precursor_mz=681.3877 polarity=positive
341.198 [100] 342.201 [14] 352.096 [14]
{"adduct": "[2M+H]+", "formula": "C19H24N4O2", "fragments": "341.198 C19H25N4O2+", "instrument": "Bruker timsTOF Pro 2", "collision_energy": "20 eV", "ccs": "260.9"}
